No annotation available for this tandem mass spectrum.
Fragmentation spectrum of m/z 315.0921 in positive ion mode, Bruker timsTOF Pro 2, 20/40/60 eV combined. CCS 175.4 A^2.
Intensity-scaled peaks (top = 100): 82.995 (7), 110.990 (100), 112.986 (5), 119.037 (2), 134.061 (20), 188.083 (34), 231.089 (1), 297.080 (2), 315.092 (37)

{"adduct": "[M+H]+", "formula": "C15H14N4O2S", "smiles": "[nH]1nc(CNC(=O)c2cccs2)nc1-c1ccc(OC)cc1"}
